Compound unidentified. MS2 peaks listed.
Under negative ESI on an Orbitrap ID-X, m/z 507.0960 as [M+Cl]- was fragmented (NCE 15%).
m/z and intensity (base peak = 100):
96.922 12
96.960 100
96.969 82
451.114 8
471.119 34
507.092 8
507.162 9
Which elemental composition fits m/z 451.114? C22H14F3N6O2-
Formula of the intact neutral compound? C22H16F4N6O2
Deduced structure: O=C(c1cc(Cc2n[nH]c(=O)c3ccccc23)ccc1F)N1CCn2nc(C(F)(F)F)nc2C1
What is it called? Fluzoparib
